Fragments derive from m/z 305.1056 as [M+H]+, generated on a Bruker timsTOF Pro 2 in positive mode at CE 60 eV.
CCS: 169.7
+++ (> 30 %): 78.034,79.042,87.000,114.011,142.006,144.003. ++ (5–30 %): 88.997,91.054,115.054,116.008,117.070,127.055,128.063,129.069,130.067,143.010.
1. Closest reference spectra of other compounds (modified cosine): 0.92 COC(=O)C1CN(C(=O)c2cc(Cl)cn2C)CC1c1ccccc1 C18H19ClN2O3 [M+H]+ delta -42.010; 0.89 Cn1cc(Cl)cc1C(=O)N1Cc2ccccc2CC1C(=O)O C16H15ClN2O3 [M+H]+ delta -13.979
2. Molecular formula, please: C16H17ClN2O2
3. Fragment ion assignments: 142.006 C6H5ClNO+; 128.063 C10H8+; 117.070 C9H9+; 115.054 C9H7+; 114.011 C5H5ClN+; 91.054 C7H7+; 79.042 C5H5N+; 78.034 C5H4N+
4. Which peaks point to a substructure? 91.054 = benzyl/tropylium
5. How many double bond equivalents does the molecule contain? 9
6. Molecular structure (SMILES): Clc1cc(C(=O)N2CCc3ccccc3C2CO)n(C)c1
